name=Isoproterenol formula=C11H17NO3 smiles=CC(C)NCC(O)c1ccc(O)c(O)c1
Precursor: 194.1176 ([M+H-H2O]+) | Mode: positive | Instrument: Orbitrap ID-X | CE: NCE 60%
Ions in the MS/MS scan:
41.0385 ... 6 = C3H5+, 43.0542 ... 4 = C3H7+, 44.0494 ... 6 = C2H6N+, 77.0384 ... 4 = C6H5+, 79.0540 ... 37 = C6H7+, 81.0333 ... 8 = C5H5O+, 89.0383 ... 4 = C7H5+, 95.0489 ... 18 = C6H7O+, 106.0649 ... 19 = C7H8N+, 107.0490 ... 100 = C7H7O+, 109.0283 ... 7 = C6H5O2+, 134.0599 ... 12 = C8H8NO+, 135.0440 ... 8 = C8H7O2+
